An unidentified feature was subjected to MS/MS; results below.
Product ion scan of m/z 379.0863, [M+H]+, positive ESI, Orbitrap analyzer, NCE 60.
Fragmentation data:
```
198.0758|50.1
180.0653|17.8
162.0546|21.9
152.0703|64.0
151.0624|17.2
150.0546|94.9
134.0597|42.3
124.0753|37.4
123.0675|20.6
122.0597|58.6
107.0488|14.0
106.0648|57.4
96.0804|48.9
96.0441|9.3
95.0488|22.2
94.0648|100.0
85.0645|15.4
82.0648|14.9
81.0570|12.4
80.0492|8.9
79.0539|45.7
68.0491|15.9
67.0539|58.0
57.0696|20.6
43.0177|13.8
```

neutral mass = 378.0805
precursor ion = C18H20ClN2O3S+
fragments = 152.0703 C8H10NO2+; 150.0546 C8H8NO2+; 134.0597 C8H8NO+; 122.0597 C7H8NO+; 106.0648 C7H8N+; 96.0804 C6H10N+; 94.0648 C6H8N+; 67.0539 C5H7+
diagnostic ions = 57.0696 = butyl cation
formula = C18H19ClN2O3S
rdbe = 10
groups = amide, thioether, benzene ring, aryl chloride
smiles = O=C(c1coc(C2CCOCC2)n1)N1CCCSc2ccc(Cl)cc21
